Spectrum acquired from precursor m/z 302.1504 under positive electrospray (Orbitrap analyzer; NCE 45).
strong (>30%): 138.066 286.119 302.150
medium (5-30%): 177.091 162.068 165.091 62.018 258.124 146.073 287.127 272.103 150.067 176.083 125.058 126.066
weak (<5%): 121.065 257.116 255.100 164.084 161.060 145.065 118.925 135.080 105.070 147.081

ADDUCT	[M+H]+
FORMULA	C16H19N3O3
SMILES	c1(OC)cc(N2CCc3cc(OC)c(OC)cc3C2)ncn1
NAME	6,7-dimethoxy-2-(6-methoxypyrimidin-4-yl)-1,2,3,4-tetrahydroisoquinoline
